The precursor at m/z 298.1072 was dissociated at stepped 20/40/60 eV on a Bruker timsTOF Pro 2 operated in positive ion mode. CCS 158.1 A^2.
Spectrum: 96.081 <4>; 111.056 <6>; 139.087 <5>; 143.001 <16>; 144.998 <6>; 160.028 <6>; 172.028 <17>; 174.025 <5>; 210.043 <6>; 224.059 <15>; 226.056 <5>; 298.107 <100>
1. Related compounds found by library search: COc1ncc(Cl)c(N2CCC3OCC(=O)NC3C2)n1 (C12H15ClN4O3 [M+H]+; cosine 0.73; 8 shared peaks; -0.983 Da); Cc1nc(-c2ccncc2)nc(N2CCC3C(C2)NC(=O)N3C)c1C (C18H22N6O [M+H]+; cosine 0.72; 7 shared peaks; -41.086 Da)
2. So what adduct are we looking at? [M+H]+
3. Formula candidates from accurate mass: C12H16ClN5O2 (+2.3 ppm), C18H16FNS (+4.0 ppm), C8H14F3N7S (+5.3 ppm); 38 CHNOPSFCl formulas within 10 ppm
4. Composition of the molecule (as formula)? C12H16ClN5O2
5. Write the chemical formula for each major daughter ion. 224.059 C10H11ClN3O+, 210.043 C9H9ClN3O+, 172.028 C6H7ClN3O+, 160.028 C5H7ClN3O+, 143.001 C5H4ClN2O+, 139.087 C7H11N2O+, 111.056 C5H7N2O+, 96.081 C6H10N+
6. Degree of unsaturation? 7
7. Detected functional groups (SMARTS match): methoxy; urea; piperidine; pyrimidine; aryl chloride
8. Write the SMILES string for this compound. COc1ncc(Cl)c(N2CCC3C(C2)NC(=O)N3C)n1
